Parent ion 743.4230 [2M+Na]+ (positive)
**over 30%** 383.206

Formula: C19H28N4O3
Instrument: Bruker timsTOF Pro 2
Collision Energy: 40 eV
Ccs: 269.6
